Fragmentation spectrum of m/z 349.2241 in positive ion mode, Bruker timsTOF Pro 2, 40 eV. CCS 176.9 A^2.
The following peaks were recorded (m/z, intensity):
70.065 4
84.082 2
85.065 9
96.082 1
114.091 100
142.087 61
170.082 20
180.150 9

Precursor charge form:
[M+H]+
MolecularFormula:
C18H28N4O3
Substructures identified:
amide, lactam, alcohol, piperidine, pyrazole
Proposed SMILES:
CCn1nccc1C1CCN(C(=O)CN2CCCCC(O)C2=O)CC1
